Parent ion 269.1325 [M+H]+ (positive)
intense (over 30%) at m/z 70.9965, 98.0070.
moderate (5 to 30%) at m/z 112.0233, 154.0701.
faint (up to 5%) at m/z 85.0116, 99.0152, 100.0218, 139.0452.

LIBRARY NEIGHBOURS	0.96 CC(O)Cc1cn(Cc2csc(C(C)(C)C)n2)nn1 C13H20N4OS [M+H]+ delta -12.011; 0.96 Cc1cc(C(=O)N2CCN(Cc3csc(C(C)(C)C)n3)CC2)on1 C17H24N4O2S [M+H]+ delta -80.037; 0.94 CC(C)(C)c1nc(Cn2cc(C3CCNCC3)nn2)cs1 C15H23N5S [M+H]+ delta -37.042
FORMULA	C13H20N2O2S
SMILES	CC(C)(C)c1nc(CN2CCCC2C(=O)O)cs1
NAME	(2R)-1-[(2-tert-butyl-1,3-thiazol-4-yl)methyl]pyrrolidine-2-carboxylic acid
INSTRUMENT	Bruker timsTOF Pro 2
COLLISION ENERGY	60 eV
CCS	159.2
